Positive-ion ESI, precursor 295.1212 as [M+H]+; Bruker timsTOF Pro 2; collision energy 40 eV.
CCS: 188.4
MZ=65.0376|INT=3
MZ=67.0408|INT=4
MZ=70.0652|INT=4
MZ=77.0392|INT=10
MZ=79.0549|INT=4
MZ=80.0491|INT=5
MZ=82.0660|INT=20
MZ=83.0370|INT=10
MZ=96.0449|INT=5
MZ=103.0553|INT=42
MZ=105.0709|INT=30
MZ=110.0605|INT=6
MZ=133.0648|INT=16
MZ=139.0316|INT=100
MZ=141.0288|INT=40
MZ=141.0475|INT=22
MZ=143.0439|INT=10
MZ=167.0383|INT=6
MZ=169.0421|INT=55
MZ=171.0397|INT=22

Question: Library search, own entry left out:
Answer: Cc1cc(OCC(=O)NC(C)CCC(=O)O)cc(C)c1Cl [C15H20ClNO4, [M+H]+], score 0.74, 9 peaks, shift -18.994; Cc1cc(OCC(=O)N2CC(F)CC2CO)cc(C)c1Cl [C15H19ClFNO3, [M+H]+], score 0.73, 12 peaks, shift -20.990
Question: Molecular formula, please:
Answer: C15H19ClN2O2
Question: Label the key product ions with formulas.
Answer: 169.0421 C9H10ClO+; 141.0475 C8H10Cl+; 139.0316 C8H8Cl+; 133.0648 C9H9O+; 105.0709 C8H9+; 103.0553 C8H7+; 83.0370 C4H5NO+; 82.0660 C5H8N+
Question: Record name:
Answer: N-[(1R,5S,6R)-3-azabicyclo[3.1.0]hexan-6-yl]-2-(4-chloro-3,5-dimethylphenoxy)acetamide
Question: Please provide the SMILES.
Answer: Clc1c(C)cc(OCC(=O)NC2C3CNCC32)cc1C
